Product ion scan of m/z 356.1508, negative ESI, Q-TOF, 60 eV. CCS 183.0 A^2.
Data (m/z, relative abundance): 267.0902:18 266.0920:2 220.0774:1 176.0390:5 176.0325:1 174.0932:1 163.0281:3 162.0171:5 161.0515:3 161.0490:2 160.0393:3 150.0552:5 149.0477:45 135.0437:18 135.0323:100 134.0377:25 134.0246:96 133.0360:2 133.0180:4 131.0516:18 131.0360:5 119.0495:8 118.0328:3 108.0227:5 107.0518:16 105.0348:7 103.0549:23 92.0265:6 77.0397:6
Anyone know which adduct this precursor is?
[M-H]-
Formula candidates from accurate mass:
C21H27NS2 (-1.2 ppm), C20H23NO5 (+1.3 ppm), C14H29Cl2N3O3 (-1.5 ppm), C10H25Cl2N9O (+6.1 ppm), C16H24F5NS (+8.7 ppm); 56 CHNOPSFCl formulas within 10 ppm
From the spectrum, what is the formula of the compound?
C20H23NO5
What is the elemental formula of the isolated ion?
C20H22NO5-
Inferred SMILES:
COc1ccc(OC)c(C(C)NC(=O)CCc2ccc(C(=O)O)cc2)c1
